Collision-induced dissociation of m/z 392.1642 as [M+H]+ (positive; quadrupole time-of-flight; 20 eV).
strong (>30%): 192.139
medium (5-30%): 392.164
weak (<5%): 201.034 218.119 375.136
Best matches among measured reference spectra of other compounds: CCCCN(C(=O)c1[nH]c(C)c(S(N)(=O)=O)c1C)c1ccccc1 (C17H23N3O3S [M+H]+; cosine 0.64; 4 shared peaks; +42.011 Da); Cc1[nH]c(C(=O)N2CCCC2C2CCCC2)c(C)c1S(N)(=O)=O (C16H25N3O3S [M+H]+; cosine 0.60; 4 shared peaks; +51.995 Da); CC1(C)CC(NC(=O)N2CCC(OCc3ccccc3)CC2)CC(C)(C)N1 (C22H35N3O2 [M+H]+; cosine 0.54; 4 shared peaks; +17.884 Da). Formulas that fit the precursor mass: C17H19F2N7O2 (+0.2 ppm), C19H25N3O4S (+0.9 ppm), C13H28Cl2FN5O3 (+4.1 ppm), C13H30ClN3O6S (+6.5 ppm), C16H27Cl2N5O2 (+7.0 ppm); 105 CHNOPSFCl formulas within 10 ppm. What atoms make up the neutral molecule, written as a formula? C19H25N3O4S. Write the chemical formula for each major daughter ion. 192.139 C12H18NO+. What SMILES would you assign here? Cc1[nH]c(C(=O)N2CCC(COc3ccccc3)CC2)c(C)c1S(N)(=O)=O.
